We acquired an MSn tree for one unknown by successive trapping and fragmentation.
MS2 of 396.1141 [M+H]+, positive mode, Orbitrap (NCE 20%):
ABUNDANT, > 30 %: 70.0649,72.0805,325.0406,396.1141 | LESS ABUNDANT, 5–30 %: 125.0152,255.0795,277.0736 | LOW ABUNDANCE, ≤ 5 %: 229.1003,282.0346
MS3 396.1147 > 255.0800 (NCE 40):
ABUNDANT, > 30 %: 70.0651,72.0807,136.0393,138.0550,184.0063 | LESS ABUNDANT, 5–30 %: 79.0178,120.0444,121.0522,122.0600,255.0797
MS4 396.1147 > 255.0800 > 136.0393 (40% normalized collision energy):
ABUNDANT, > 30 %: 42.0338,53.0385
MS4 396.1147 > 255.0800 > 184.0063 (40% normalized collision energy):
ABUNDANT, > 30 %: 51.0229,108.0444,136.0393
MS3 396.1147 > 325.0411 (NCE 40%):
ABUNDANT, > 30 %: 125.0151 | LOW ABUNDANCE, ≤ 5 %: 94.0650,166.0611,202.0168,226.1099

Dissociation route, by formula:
C18H23ClN3O3S+ -(C7H8ClN)-> C11H15N2O3S+ -(C4H9N)-> C7H6NO3S+
C18H23ClN3O3S+ -(C4H9N)-> C14H14ClN2O3S+
{"formula": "C18H22ClN3O3S", "class": "Carboxylic acid derivatives", "smiles": "Cc1[nH]c(C(=O)NCc2ccccc2Cl)c(C)c1S(=O)(=O)N1CCCC1", "name": "N-[(2-CHLOROPHENYL)METHYL]-3,5-DIMETHYL-4-(PYRROLIDINE-1-SULFONYL)-1H-PYRROLE-2-CARBOXAMIDE"}
